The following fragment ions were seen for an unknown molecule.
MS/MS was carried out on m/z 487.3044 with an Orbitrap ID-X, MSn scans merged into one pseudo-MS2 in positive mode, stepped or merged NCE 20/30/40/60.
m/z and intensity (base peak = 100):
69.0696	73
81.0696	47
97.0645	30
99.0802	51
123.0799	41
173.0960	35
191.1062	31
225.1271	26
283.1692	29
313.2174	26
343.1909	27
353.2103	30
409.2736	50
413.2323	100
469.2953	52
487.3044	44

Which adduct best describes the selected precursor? [M+H-2H2O]+. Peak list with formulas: 469.2953 C29H41O5+, 413.2323 C25H33O5+, 69.0696 C5H9+. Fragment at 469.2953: C29H41O5+. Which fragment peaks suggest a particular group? 69.0696 = prenyl cation. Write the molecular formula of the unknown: C29H46O8. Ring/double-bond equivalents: 7. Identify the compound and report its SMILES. CC(=O)OC1CC2C(=O)C=C3C(CCC4(C)C(C(C)(O)C(O)CCC(C)(C)O)CCC34O)C2(C)CC1O. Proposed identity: 3-O-Acetyl-20-hydroxyecdysone.
